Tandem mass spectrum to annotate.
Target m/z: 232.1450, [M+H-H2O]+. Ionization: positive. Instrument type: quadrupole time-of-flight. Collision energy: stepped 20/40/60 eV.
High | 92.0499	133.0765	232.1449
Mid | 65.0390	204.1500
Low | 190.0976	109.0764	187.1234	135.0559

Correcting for [M+H-H2O]+, the parent compound comes out at 232.1450 + 17.0033 = 249.1483 Da.
My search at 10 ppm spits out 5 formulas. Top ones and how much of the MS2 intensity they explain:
C13H19N3O2 +2.3 ppm, 100%
C10H20FN3O3 -2.3 ppm, 6%
C11H24NO3P -4.4 ppm, 5%
C12H24ClNO2 -5.1 ppm, 0%
Fragments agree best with C13H19N3O2, which has 6 rings plus double bonds and a +2.3 ppm error.
Which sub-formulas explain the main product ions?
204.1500 C12H18N3+, loss of carbon monoxide (CO)
190.0976 C10H12N3O+, loss of propene (C3H6)
133.0765 C8H9N2+, loss of C5H9NO
92.0499 C6H6N+, loss of C7H12N2O
65.0390 C5H5+, loss of C8H13N3O
Substructures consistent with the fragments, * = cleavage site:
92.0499 *c1cccc(C)n1
The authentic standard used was 2-acetamido-3-methyl-N-(6-methylpyridin-2-yl)butanamide, C13H19N3O2, SMILES O=C(C)NC(C(=O)Nc1cccc(C)n1)C(C)C.
Exact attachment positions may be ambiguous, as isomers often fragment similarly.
